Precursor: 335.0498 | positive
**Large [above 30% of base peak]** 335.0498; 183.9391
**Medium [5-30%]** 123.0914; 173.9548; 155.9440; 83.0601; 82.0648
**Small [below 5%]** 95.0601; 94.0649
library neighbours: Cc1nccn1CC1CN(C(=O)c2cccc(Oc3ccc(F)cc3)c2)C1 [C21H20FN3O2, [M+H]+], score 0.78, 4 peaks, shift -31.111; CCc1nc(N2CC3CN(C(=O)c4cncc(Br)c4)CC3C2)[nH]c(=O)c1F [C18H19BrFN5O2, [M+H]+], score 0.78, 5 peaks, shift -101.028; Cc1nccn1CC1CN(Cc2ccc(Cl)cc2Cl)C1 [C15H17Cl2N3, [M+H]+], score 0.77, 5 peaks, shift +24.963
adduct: [M+H]+
formula: C14H15BrN4O
fragments: 183.9391 C6H3BrNO+, 155.9440 C5H3BrN+, 123.0914 C7H11N2+
smiles: Cc1nccn1CC1CN(C(=O)c2cncc(Br)c2)C1
name: 3-bromo-5-{3-[(2-methyl-1H-imidazol-1-yl)methyl]azetidine-1-carbonyl}pyridine
instrument: Orbitrap ID-X
collision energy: merged NCE 20/45/60
